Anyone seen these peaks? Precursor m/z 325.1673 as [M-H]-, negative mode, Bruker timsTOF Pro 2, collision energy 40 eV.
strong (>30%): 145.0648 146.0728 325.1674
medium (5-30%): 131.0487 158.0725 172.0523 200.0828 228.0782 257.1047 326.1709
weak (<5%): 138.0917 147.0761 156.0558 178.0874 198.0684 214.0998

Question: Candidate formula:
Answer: C18H22N4O2
Question: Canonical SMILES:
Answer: Cc1nc2cc(NC(=O)C3CC(=O)N(C4CCCC4)C3)ccc2[nH]1
